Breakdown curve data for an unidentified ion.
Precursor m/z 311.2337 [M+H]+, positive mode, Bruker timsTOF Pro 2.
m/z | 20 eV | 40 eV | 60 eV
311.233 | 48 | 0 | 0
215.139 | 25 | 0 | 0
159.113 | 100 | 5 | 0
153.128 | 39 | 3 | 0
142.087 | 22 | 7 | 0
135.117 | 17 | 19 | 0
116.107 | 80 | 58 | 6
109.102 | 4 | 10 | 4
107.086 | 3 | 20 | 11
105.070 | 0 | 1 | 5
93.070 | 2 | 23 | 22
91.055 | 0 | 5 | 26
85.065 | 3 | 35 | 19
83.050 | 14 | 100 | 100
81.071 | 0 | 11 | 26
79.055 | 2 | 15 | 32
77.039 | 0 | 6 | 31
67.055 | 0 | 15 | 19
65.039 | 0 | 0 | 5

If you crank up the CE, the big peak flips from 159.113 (C7H15N2O2+) to 83.050 (C5H7O+).
Fragmentation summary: 215.139 C10H19N2O3+; 159.113 C7H15N2O2+; 153.128 C10H17O+; 142.087 C7H12NO2+; 135.117 C10H15+; 116.107 C6H14NO+; 109.102 C8H13+; 107.086 C8H11+
Anyone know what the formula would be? C17H30N2O3
Translate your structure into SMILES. CN(C(=O)NC1CCOC2(CCCCC2)C1)C1CCOCC1
